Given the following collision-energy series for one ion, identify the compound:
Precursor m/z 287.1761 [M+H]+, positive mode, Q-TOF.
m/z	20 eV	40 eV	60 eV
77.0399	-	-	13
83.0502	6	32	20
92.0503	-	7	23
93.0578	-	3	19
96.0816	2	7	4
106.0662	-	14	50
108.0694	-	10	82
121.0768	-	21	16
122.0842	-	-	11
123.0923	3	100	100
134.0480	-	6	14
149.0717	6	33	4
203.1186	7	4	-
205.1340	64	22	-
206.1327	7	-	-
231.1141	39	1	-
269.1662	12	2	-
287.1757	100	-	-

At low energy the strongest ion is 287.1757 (C17H23N2O2+), but at high energy 123.0923 (C7H11N2+) outgrows it.
1. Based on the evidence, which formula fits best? C17H22N2O2
2. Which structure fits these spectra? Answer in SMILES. CN(C(=O)C1CC1C)c1cccc(NC(=O)C2CC2C)c1
